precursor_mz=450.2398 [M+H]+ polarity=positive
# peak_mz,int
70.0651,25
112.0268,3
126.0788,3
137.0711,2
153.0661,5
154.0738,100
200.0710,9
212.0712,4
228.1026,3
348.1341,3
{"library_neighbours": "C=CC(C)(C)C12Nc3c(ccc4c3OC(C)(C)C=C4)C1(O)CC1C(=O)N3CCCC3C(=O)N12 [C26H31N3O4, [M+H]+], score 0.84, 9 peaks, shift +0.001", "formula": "C26H31N3O4", "fragments": "200.0710 C12H10NO2+; 154.0738 C7H10N2O2+; 70.0651 C4H8N+", "diagnostic_ions": "70.0651 = pyrrolinium (proline/pyrrolidine immonium)", "class": "Benzopyrans / 1-benzopyrans", "smiles": "C=CC(C)(C)C1(CC2NC(=O)C3CCCN3C2=O)C(=O)Nc2cc3c(cc21)C=CC(C)(C)O3", "name": "Asperversiamide H", "main_genus": "Aspergillus", "instrument": "Orbitrap ID-X", "collision_energy": "NCE 60"}
